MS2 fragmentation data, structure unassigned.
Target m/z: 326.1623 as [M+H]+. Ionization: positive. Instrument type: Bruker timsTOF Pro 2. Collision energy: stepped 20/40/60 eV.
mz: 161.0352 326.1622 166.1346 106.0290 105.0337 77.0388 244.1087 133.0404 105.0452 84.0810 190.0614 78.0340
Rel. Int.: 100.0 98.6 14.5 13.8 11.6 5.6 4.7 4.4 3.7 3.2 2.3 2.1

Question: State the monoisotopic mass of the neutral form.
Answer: 325.1539
Question: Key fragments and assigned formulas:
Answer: 244.1087 C13H14N3O2+, 166.1346 C9H16N3+, 161.0352 C8H5N2O2+, 133.0404 C7H5N2O+, 105.0452 C6H5N2+
Question: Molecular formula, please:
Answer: C17H19N5O2
Question: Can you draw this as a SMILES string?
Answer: Cc1n[nH]cc1C1CCN(C(=O)c2cc(-c3ccco3)[nH]n2)CC1
Question: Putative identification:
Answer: 1-[5-(furan-2-yl)-1H-pyrazole-3-carbonyl]-4-(3-methyl-1H-pyrazol-4-yl)piperidine
